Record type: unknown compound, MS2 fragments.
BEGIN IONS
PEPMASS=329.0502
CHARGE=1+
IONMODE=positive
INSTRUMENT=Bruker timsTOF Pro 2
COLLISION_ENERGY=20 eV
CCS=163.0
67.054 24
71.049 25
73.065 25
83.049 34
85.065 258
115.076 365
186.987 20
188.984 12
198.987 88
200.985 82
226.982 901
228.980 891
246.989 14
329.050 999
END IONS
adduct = [M+H]+
neutral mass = 328.0423
precursor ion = C13H18BrN2O3+
fragments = 226.982 C8H8BrN2O+, 198.987 C7H8BrN2+, 115.076 C6H11O2+, 85.065 C5H9O+, 83.049 C5H7O+
formula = C13H17BrN2O3
rdbe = 6
groups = amide, pyridine, aryl bromide
smiles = Cc1cc(NC(=O)COCC2CCCO2)ncc1Br
